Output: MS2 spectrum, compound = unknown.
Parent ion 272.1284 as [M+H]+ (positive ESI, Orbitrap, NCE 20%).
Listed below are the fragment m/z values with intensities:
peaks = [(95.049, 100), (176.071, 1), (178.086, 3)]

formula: C16H17NO3
smiles: Cc1ccoc1CN1CCc2c(cccc2C(=O)O)C1
